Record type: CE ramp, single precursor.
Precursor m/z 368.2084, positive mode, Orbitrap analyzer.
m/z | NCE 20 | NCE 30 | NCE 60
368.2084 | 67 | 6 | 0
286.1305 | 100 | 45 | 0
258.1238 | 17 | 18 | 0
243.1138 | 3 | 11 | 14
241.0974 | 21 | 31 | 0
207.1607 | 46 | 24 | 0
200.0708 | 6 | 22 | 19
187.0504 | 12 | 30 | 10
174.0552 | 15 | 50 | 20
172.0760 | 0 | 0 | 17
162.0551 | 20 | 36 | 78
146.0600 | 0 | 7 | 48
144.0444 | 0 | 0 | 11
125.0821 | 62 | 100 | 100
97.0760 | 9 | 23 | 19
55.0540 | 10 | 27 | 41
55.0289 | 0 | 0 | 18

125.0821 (C5H9N4+) becomes the base peak at high energy, while 286.1305 (C14H16N5O2+) holds that role at low energy.
Adduct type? [M+H]+. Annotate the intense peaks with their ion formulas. 286.1305 C14H16N5O2+; 207.1607 C11H19N4+; 200.0708 C12H10NO2+; 174.0552 C10H8NO2+; 172.0760 C11H10NO+; 162.0551 C9H8NO2+; 146.0600 C9H8NO+; 144.0444 C9H6NO+. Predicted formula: C20H25N5O2. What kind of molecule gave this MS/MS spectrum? Organoheterocyclic compounds > Quinolines and derivatives > Quinolones and derivatives. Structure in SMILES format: O=c1ccc2cc(OCCCCc3nnnn3C3CCCCC3)ccc2[nH]1. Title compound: 3,4-Dehydro Cilostazol.
